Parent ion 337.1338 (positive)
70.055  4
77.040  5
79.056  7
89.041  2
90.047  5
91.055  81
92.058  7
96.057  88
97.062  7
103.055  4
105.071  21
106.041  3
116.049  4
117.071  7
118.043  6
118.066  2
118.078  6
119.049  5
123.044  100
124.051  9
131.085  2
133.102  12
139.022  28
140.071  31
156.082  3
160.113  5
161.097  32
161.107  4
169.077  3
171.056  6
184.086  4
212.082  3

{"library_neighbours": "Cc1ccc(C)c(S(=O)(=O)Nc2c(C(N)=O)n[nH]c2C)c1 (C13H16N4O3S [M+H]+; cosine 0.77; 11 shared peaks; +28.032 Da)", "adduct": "[M+H]+", "formula": "C15H20N4O3S", "diagnostic_ions": "91.055 = benzyl/tropylium; 77.040 = phenyl", "smiles": "Cc1[nH]nc(C(N)=O)c1NS(=O)(=O)c1ccc(CC(C)C)cc1", "name": "5-methyl-4-[4-(2-methylpropyl)benzenesulfonamido]-1H-pyrazole-3-carboxamide", "instrument": "Bruker timsTOF Pro 2", "collision_energy": "60 eV", "ccs": "178.5"}
